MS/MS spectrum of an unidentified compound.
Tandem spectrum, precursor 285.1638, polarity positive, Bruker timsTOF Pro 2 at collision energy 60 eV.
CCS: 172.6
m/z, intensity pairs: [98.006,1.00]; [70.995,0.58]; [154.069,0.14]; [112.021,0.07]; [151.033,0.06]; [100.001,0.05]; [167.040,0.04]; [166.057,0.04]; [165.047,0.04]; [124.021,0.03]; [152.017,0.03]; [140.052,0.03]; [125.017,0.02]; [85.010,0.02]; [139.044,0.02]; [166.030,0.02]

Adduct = [M+H]+
Neutral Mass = 284.1558
Precursor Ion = C14H25N2O2S+
Fragments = 167.040 C8H9NOS+, 166.057 C8H10N2S+, 154.069 C8H12NS+, 151.033 C7H7N2S+, 98.006 C4H4NS+
Formula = C14H24N2O2S
Rdbe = 4
Groups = amide, methoxy, thiazole
Smiles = CCC(COC)NC(=O)Cc1csc(C(C)(C)C)n1
